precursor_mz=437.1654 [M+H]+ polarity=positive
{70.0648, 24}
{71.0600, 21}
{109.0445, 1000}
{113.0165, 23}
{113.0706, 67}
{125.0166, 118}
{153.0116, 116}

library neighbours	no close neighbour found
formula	C20H25FN4O4S
fragments	153.0116 C6H5N2OS+; 125.0166 C5H5N2S+; 109.0445 C7H6F+
smiles	CCOC(=O)N1CCN(C(=O)CSc2ncc(CO)n2Cc2ccc(F)cc2)CC1
instrument	Orbitrap ID-X
collision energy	60% (normalized)
